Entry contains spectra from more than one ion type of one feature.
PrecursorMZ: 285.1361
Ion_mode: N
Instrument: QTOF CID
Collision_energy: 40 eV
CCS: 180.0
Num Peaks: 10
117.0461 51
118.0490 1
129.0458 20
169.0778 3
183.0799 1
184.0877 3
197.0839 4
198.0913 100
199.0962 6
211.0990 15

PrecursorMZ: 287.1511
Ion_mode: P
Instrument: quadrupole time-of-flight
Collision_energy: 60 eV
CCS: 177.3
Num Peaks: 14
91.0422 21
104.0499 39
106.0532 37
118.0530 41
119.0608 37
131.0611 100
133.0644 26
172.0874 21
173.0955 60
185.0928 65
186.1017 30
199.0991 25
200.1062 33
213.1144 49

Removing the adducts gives 286.1434 from 285.1361 as [M-H]-, 286.1438 from 287.1511 as [M+H]+.
- Give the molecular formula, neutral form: C15H18N4O2
- Label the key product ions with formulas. from the [M-H]- precursor, 211.0990 C12H11N4-, 197.0839 C11H9N4-, 169.0778 C11H9N2-, 129.0458 C8H5N2-
- Give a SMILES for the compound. CCOC(=O)CNc1ccc(-c2nc(C3CC3)n[nH]2)cc1
